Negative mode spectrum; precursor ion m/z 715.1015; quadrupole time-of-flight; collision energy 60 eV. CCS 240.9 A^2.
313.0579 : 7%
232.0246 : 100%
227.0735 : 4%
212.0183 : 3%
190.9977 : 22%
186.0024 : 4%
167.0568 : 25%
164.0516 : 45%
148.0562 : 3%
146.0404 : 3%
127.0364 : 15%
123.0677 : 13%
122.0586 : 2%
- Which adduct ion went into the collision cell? [2M-H]-
- Formula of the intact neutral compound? C13H12F2N4O4S
- MS2 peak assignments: 127.0364 C7H5F2-, 123.0677 C5H7N4-
- RDBE: 9
- What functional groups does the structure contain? carboxylic acid; sulfonamide; benzene ring; aryl fluoride
- In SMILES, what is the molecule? C1c2nncn2CC(C(=O)O)N1S(=O)(=O)Cc1ccc(F)cc1F
